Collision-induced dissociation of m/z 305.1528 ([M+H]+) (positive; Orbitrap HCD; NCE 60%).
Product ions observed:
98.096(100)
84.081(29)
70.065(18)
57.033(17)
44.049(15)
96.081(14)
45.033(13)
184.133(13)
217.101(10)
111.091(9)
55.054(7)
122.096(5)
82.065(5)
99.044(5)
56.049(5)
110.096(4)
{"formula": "C13H24N2O4S", "smiles": "O=S(=O)(NC1CCCN(CC2COCCO2)C1)C1CC1"}
